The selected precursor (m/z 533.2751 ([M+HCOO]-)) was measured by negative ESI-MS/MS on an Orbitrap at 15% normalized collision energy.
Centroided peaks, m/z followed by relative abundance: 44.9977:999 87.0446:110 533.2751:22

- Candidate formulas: C28H40O7 (-1.0 ppm), C25H32N10O (+1.7 ppm), C23H42FN4O2PS (+3.9 ppm); 76 CHNOPSFCl formulas within 5 ppm
- So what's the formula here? C28H40O7
- Count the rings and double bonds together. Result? 9
- Which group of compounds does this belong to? Lipids and lipid-like molecules > Steroids and steroid derivatives > Pregnane steroids
- Substructures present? ester, ketone, alcohol, steroid-type tetracycle
- Known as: Hydrocortisone buteprate
- Translate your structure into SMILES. CCCC(=O)OC1(C(=O)COC(=O)CC)CCC2C3CCC4=CC(=O)CCC4(C)C3C(O)CC21C
